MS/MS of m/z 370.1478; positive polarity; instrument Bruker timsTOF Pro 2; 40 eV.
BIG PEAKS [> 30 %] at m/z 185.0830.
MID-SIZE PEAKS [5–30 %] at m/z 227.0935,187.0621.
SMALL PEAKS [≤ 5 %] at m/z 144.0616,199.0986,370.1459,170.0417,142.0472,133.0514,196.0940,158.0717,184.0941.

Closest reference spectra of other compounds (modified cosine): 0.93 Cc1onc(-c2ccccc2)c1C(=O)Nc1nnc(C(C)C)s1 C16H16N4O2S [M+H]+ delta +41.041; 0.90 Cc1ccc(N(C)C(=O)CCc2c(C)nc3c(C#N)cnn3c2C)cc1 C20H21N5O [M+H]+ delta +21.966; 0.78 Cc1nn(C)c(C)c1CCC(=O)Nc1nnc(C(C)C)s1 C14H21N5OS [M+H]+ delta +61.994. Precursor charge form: [M+H]+. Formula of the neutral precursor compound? C19H17F2N5O. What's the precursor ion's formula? C19H18F2N5O+. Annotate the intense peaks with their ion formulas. 227.0935 C12H11N4O+; 144.0616 C7H8F2N+. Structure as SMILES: n12ncc(C#N)c1nc(C)c(CCC(=O)N(C)c1cc(F)ccc1F)c2C. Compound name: 3-{3-cyano-5,7-dimethylpyrazolo[1,5-a]pyrimidin-6-yl}-N-(2,5-difluorophenyl)-N-methylpropanamide.
